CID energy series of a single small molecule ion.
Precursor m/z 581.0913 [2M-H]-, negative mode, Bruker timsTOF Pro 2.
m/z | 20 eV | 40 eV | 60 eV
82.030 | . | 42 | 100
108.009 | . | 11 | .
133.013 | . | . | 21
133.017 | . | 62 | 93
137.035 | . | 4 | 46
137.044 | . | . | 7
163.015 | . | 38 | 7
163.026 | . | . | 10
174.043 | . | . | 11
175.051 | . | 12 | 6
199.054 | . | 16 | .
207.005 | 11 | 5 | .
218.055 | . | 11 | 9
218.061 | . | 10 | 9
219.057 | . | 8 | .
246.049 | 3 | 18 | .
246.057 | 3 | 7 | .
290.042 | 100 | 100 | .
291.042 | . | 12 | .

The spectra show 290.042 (C12H8N3O6-) as the strongest signal at low energy, with 82.030 (C4H4NO-) taking its place at high energy.
{"fragments": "290.042 C12H8N3O6-; 218.055 C10H8N3O3-; 207.005 C8H3N2O5-; 163.015 C7H3N2O3-; 137.035 C6H5N2O2-; 108.009 C5H2NO2-; 82.030 C4H4NO-", "formula": "C12H9N3O6", "smiles": "c1c(C(=O)O)cc(NC(=O)c2cc(C)on2)cc1[N+](=O)[O-]"}
